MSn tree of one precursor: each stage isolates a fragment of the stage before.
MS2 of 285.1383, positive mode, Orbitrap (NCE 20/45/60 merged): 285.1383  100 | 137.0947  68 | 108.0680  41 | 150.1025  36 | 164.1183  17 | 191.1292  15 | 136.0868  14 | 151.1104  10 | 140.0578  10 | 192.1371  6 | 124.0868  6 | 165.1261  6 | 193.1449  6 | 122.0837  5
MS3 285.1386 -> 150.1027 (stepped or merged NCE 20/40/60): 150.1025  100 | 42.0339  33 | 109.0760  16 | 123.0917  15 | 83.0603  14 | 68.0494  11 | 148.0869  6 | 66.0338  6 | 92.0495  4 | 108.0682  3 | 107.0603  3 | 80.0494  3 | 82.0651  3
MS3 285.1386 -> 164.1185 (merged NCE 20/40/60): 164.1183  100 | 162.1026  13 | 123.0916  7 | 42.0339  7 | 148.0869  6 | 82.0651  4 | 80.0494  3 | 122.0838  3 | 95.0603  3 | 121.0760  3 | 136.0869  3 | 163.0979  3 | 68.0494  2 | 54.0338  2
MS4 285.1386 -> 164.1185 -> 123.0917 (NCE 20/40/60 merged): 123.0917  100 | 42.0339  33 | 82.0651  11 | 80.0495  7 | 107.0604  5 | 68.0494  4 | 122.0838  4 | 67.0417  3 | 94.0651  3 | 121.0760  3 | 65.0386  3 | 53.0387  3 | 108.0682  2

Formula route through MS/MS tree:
C12H21N4O2S+ -(C4H9NO2S)-> C8H12N3+
C12H21N4O2S+ -(C3H7NO2S)-> C9H14N3+ -(C2H3N)-> C7H11N2+
adduct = [M+H]+
formula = C12H20N4O2S
smiles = Cc1nc(C)cc(N2CCN(S(=O)(=O)CC)CC2)n1
